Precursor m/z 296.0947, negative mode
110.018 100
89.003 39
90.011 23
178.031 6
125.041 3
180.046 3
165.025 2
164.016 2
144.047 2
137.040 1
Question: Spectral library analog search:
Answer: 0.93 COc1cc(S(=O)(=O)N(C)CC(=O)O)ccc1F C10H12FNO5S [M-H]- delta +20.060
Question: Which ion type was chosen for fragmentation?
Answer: [M-H]-
Question: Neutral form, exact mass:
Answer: 297.1013
Question: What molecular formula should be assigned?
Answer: C14H16FNO5
Question: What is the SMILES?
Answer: COc1cc(C(=O)N2CCOCC2CC(=O)O)ccc1F
Question: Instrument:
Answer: Bruker timsTOF Pro 2
Question: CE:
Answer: 60 eV
Question: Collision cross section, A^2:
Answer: 165.0
